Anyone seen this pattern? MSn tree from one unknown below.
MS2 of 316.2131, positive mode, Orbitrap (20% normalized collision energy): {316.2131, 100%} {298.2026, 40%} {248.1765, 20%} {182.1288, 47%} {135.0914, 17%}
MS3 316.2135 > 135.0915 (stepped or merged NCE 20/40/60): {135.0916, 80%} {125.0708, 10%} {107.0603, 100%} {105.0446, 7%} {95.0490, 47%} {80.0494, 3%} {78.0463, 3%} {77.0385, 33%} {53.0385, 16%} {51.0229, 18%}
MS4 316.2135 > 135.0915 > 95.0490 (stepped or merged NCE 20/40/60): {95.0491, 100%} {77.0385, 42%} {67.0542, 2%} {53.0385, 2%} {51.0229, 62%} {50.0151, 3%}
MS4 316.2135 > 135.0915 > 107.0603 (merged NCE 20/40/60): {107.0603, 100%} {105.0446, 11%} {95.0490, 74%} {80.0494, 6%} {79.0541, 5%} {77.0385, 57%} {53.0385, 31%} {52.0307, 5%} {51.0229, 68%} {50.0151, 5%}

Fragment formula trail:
C17H26N5O+ -(C9H15N3O)-> C8H11N2+ -(C2H4)-> C6H7N2+
Question: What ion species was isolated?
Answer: [M+H]+
Question: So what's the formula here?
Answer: C17H25N5O
Question: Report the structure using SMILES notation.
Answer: OC1CC(Cn2cccn2)CC1NCc1cc(C2CCC2)[nH]n1
